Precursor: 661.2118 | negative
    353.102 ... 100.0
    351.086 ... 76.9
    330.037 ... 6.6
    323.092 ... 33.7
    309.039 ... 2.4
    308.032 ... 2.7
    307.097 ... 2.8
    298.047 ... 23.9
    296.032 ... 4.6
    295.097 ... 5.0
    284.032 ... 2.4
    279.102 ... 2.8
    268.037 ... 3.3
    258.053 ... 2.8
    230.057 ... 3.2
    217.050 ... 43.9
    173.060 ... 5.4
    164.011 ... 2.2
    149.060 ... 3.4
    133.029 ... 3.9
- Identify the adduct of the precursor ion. [M-H]-
- Monoisotopic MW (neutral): 662.2211
- Best-fit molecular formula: C32H38O15
- Identify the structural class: Flavonoids
- NPClassifier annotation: Shikimates and Phenylpropanoids; Flavonoids; Flavonols
- SMILES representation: CC(C)=CCc1c(OC2OC(CO)C(O)C(O)C2O)cc(O)c2c(=O)c(OC3OC(C)C(O)C(O)C3O)c(-c3ccc(O)cc3)oc12
- What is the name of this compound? Epimedoside A
- Taxonomic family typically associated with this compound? Berberidaceae
- Instrument: Orbitrap ID-X
- Collision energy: NCE 60%
